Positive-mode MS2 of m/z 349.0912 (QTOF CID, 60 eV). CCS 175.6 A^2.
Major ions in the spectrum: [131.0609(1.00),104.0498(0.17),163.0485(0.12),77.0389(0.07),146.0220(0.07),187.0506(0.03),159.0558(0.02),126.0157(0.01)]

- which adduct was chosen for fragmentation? [M+H]+
- Monoisotopic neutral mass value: 348.0834
- Which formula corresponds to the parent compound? C16H11F3N4O2
- Predicted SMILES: O=C(Cn1c(=O)cnc2ccccc21)Nc1cc(C(F)(F)F)ccn1
